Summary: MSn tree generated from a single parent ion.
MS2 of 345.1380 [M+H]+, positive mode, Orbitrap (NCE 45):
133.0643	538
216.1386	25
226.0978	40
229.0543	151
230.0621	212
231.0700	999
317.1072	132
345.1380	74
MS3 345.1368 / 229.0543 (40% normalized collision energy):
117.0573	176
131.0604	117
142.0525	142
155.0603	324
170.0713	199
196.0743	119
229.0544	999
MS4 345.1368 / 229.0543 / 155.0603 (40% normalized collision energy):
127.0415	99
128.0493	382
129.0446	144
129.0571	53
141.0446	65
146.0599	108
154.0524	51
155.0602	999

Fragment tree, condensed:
C17H21N4O2S+, minus C6H12O2 gives C11H9N4S+
formula: C17H20N4O2S
smiles: CCOC(=O)C(CC)Sc1nnc(-c2c[nH]c3ccccc23)n1C
